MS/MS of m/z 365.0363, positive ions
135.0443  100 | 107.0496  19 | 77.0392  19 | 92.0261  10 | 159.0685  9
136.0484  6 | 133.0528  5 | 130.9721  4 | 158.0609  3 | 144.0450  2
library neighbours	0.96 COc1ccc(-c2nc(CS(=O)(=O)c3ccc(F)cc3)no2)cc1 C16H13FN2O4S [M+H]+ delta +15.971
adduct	[M+H]+
neutral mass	364.0285
formula	C16H13ClN2O4S
diagnostic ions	77.0392 = phenyl
smiles	o1nc(CS(=O)(=O)c2cccc(Cl)c2)nc1-c1ccc(OC)cc1
instrument	Bruker timsTOF Pro 2
collision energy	60 eV
ccs	181.9
